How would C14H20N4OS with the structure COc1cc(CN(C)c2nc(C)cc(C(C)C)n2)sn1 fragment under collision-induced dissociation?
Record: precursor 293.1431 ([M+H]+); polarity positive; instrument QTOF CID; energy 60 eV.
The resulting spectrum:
112.9941	100
150.1039	73	C8H12N3+
128.0175	58	C5H6NOS+
85.0117	26
84.9992	24	C3H3NS+
98.0073	24	C4H4NS+
164.1191	23	C9H14N3+
70.9962	21
Ion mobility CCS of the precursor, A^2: 169.6
